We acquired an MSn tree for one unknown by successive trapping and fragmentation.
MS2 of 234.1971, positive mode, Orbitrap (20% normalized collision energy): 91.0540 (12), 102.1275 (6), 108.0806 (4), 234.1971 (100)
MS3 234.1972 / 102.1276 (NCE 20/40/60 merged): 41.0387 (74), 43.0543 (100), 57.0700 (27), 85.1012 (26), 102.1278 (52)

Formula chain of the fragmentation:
C14H24N3+, minus C8H8N2 gives C6H16N+
adduct	[M+H]+
formula	C14H23N3
name	1-Benzyl-3-hexylguanidine
smiles	CCCCCCNC(N)=NCc1ccccc1
